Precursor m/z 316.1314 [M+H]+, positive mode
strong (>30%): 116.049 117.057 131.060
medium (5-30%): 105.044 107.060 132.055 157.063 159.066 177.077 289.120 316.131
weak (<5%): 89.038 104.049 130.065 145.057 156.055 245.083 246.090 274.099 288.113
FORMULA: C17H13N7
FRAGMENTS: 117.057 C8H7N+, 116.049 C8H6N+
GROUPS: benzene ring; indole; pyrazole; pyrimidine
SMILES: Cn1nccc1-c1ccnc2nc(-c3c[nH]c4ccccc34)nn12
INSTRUMENT: Orbitrap ID-X
COLLISION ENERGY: NCE 60
